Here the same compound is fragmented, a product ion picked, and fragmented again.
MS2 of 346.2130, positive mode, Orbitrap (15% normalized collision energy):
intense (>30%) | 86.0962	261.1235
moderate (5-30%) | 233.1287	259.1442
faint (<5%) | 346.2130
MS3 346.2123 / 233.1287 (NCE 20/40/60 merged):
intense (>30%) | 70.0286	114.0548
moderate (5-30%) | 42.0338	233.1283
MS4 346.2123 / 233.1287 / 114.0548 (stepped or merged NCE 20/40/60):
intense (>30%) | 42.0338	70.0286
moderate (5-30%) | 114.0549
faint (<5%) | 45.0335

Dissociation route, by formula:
C19H28N3O3+, minus C6H11NO gives C13H17N2O2+, minus C8H9N gives C5H8NO2+
ADDUCT	[M+H]+
FORMULA	C19H27N3O3
SMILES	O=C(NC(Cc1ccccc1)C(=O)N1CCCCC1)N1CCOCC1
